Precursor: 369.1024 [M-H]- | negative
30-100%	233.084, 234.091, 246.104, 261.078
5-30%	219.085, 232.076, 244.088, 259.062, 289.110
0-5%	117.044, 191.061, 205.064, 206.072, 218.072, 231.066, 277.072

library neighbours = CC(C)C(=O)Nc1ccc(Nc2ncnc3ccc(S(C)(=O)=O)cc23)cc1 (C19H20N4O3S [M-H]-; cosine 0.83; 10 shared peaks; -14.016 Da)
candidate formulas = C9H22Cl2F2N6O3 (-0.5 ppm), C18H18N4O3S (-0.8 ppm), C12H21Cl2FN6O2 (+2.6 ppm), C14H19F4N2O3P (+7.4 ppm), C11H12F2N10O3 (+9.4 ppm); 124 CHNOPSFCl formulas within 10 ppm
formula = C18H18N4O3S
fragments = 289.110 C17H13N4O-, 261.078 C15H9N4O-, 259.062 C15H7N4O-, 233.084 C14H9N4-
smiles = c1(Nc2ccc(NC(=O)CC)cc2)ncnc2ccc(S(C)(=O)=O)cc12
instrument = Bruker timsTOF Pro 2
collision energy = 60 eV
ccs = 195.3
